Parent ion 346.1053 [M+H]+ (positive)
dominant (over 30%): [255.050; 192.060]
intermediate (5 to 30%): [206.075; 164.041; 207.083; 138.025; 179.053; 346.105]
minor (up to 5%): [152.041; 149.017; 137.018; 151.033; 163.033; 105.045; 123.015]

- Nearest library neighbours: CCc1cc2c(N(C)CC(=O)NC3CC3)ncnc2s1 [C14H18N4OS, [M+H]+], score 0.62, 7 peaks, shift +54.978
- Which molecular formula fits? C17H19N3OS2
- Note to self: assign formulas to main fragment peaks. 255.050 C10H13N3OS2+, 206.075 C10H12N3S+, 192.060 C9H10N3S+
- Annotation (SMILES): S(=O)(CCNc1nc(C)nc2scc(C)c12)Cc1ccccc1
- MS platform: Bruker timsTOF Pro 2
- Energy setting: stepped 20/40/60 eV
- Collision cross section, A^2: 178.3
